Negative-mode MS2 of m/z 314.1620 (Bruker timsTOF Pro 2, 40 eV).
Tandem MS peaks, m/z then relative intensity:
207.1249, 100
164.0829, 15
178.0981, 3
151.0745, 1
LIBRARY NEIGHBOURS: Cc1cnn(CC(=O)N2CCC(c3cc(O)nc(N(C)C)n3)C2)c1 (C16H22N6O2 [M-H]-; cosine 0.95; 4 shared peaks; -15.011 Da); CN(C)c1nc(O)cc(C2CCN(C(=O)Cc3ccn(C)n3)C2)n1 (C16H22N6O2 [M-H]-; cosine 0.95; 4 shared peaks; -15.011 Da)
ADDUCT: [M-H]-
FORMULA: C16H21N5O2
FRAGMENTS: 207.1249 C10H15N4O-, 178.0981 C9H12N3O-, 164.0829 C8H10N3O-
GROUPS: amide, pyrrolidine, pyrimidine
SMILES: Cc1cc[nH]c1C(=O)N1CCC(c2cc(O)nc(N(C)C)n2)C1
